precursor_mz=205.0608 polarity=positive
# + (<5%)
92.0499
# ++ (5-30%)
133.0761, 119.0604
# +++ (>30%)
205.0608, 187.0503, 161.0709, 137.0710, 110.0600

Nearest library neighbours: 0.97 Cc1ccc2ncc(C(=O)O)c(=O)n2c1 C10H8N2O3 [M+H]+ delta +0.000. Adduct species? [M+H]+. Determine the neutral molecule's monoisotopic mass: 204.0535. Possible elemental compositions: C10H8N2O3 (+0.2 ppm), C7H12ClF3O (+3.2 ppm), C5H11F3N2OS (-4.4 ppm); 6 CHNOPSFCl formulas within 5 ppm. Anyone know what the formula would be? C10H8N2O3. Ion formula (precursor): C10H9N2O3+. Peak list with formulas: 187.0503 C10H7N2O2+, 161.0709 C9H9N2O+, 133.0761 C8H9N2+, 119.0604 C7H7N2+. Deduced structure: c1(C(=O)O)cnc2cc(C)ccn2c1=O. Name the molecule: 8-methyl-4-oxo-4H-pyrido[1,2-a]pyrimidine-3-carboxylic acid. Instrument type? Orbitrap ID-X. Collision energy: 30% (normalized).
